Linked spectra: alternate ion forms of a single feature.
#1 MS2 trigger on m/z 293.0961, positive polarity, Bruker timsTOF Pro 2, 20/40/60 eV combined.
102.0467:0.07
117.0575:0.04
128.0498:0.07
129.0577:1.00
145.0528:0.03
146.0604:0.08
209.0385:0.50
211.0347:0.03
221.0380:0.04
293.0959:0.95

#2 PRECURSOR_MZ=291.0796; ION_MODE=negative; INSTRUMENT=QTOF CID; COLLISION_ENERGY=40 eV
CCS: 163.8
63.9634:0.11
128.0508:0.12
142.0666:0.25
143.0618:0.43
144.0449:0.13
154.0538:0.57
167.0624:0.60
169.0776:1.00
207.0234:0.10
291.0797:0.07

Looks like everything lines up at 292.0888 from 293.0961 as [M+H]+; 292.0869 from 291.0796 as [M-H]- neutral.
Which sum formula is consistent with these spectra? C14H16N2O3S. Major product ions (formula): from the [M+H]+ precursor, 221.0380 C10H9N2O2S+, 209.0385 C9H9N2O2S+, 129.0577 C9H7N+, 128.0498 C9H6N+. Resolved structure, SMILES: O=S(=O)(NC1CCOCC1)c1cccc2ncccc12.
